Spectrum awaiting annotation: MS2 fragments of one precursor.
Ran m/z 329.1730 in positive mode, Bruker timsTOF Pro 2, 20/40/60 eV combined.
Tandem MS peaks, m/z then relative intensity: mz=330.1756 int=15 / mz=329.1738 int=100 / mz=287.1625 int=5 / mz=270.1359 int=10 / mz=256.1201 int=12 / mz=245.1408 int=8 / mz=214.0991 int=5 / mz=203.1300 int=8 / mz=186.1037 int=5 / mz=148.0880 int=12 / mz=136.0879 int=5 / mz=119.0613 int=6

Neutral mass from [M+H]+: 329.1730 - 1.0073 = 328.1657 Da.
44 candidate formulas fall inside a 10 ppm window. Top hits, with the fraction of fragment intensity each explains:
C13H21FN6O3 -0.6 ppm, 84%
C14H25N4O3P -2.1 ppm, 84%
C16H20N6O2 +2.9 ppm, 84%
C11H21ClN10 +5.5 ppm, 84%
C11H20F4N6O +6.9 ppm, 84%
Fragment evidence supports C16H20N6O2 and C11H21ClN10 equally; accepted formula C16H20N6O2 at +2.9 ppm with RDBE 10.
Fragment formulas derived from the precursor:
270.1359 C14H16N5O+, loss of C2H5NO
256.1201 C13H14N5O+, loss of C3H7NO
245.1408 C13H17N4O+, loss of C3H4N2O
203.1300 C11H15N4+, loss of C5H6N2O2
148.0880 C8H10N3+, loss of C8H11N3O2
Substructures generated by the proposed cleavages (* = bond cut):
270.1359 *C1(c2nc(C)no2)CCN(c2ccnc(C3CC3)n2)C1
256.1201 *c1noc(C2(*)CCN(c3ccnc(C4CC4)n3)C2)n1
245.1408 *C1(NC(C)=O)CCN(c2ccnc(C3CC3)n2)C1
203.1300 *NC1(*)CCN(c2ccnc(C3CC3)n2)C1
ID: O=C(C)NC1(c2nc(C)no2)CCN(c2ccnc(C3CC3)n2)C1  FORMULA: C16H20N6O2
